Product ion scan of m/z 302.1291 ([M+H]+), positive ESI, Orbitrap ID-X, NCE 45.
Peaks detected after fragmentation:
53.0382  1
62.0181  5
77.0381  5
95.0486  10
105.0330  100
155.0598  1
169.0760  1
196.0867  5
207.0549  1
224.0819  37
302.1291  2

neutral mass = 301.1215
precursor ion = C19H16N3O+
fragments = 224.0819 C13H10N3O+, 196.0867 C12H10N3+, 105.0330 C7H5O+
neutral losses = C6H6 (benzene) to 224.0819
diagnostic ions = 105.0330 = benzoyl, 77.0381 = phenyl
formula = C19H15N3O
rdbe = 14
groups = ketone; aniline nitrogen; nitrile; benzene ring
smiles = Cc1c(C#N)c(N)c(C(=O)c2ccccc2)n1-c1ccccc1
